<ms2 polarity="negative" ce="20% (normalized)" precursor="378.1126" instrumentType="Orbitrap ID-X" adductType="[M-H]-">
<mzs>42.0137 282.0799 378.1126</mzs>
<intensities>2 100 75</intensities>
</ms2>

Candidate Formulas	C19H18N5O2P (+0.2 ppm), C17H21N3O5S (-0.8 ppm), C23H19F2NS (-2.0 ppm); 61 CHNOPSFCl formulas within 5 ppm
Formula	C17H21N3O5S
Precursor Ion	C17H20N3O5S-
Smiles	Cc1cc(NS(=O)(=O)c2cccc(C(=O)N3CCOCC(C)C3)c2)no1
